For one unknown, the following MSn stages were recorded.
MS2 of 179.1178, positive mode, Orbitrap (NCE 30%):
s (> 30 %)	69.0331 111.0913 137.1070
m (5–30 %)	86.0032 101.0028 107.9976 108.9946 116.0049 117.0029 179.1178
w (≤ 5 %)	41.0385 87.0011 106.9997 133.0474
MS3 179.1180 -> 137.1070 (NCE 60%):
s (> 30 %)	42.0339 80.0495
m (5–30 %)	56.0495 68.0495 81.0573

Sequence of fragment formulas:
C10H15N2O+ -(C2H2O)-> C8H13N2+
By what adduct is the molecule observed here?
[M+H-H2O]+
Formula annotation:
C10H16N2O2
Please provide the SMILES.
Cc1nn(C(C)CC(=O)O)c(C)c1C
Structure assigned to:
3-(3,4,5-Trimethyl-pyrazol-1-yl)-butyric acid
